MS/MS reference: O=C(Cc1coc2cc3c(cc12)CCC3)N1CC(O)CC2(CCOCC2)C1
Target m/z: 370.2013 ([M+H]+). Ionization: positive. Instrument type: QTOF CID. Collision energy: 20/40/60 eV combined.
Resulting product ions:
91.055 (0.03) "C7H7+", 107.087 (0.02) "C8H11+", 110.097 (0.03) "C7H12N+", 115.055 (0.02) "C9H7+", 128.063 (0.02) "C10H8+", 154.124 (0.36) "C9H16NO+", 171.081 (0.35) "C12H11O+", 172.134 (0.10) "C9H18NO2+", 352.192 (0.05) "C22H26NO3+", 370.202 (1.00) "C22H28NO4+"
